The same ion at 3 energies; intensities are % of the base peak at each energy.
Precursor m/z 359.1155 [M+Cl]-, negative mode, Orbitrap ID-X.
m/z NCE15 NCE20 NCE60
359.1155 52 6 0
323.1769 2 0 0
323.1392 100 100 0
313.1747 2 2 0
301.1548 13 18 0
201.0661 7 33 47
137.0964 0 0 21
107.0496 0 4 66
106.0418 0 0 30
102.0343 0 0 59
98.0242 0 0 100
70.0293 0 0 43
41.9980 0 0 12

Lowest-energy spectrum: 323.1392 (C19H19N2O3-) on top. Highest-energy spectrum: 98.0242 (C4H4NO2-) on top.
Q: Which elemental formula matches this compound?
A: C19H20N2O3
Q: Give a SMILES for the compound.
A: COc1ccc(CC(C)(O)CNC(=O)c2cccc(C#N)c2)cc1
